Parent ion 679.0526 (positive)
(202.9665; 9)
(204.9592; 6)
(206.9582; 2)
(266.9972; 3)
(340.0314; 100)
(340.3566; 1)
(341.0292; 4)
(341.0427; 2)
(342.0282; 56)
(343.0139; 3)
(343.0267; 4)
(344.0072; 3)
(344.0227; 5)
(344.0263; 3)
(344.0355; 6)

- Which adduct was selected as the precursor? [2M+H]+
- If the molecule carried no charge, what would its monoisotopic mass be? 339.0241
- Neutral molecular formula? C13H13Cl2F2NO3
- Top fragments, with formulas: 340.0314 C13H14Cl2F2NO3+
- Top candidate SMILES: COc1cc(Cl)c(C(=O)N2CCC(O)(C(F)F)C2)cc1Cl
- Instrument: Bruker timsTOF Pro 2
- CE: 40 eV
- Collision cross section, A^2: 243.8
